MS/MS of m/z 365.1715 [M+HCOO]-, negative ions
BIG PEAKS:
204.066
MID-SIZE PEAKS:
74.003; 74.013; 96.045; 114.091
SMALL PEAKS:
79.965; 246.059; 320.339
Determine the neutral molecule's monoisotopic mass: 320.1736
Which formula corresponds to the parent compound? C17H24N2O4
Assign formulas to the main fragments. 204.066 C11H10NO3-, 114.091 C6H12NO-, 96.045 C5H6NO-
What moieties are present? ester, alcohol, urea, benzene ring, piperidine
Enter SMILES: CCOC(=O)c1ccc(CNC(=O)N2CCCC(C)(O)C2)cc1
Instrument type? Bruker timsTOF Pro 2
Which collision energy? 40 eV
Collision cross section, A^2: 193.9
